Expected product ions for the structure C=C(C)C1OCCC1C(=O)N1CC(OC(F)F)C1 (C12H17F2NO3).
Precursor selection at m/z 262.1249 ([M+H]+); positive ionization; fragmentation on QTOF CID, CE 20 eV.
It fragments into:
Minor, up to 5%:
176.0894, 194.0993, 232.1151
Moderate, 5 to 30%:
111.0813, 124.0583, 139.0766, 192.0842
Major, over 30%:
102.0357, 150.0371, 262.1259
CCS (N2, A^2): 155.4
